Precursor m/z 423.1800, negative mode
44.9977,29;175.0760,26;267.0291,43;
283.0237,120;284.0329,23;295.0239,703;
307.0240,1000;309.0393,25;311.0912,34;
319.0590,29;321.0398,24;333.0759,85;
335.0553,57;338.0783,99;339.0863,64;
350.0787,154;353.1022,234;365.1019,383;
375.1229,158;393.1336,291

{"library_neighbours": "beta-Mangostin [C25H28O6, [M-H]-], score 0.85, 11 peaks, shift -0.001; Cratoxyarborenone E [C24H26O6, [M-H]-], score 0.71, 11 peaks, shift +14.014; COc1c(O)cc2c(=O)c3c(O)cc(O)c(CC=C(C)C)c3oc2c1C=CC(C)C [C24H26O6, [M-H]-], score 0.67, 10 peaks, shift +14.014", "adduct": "[M-H]-", "neutral_mass": "424.1886", "formula": "C25H28O6", "np_class": "Shikimates and Phenylpropanoids / Xanthones", "smiles": "COc1cc2oc3cc(O)c(CC=C(C)C)c(O)c3c(=O)c2c(CC=C(C)C)c1OC", "name": "Cowaxanthone B", "main_genus": "Garcinia", "instrument": "Orbitrap ID-X", "collision_energy": "NCE 60%"}
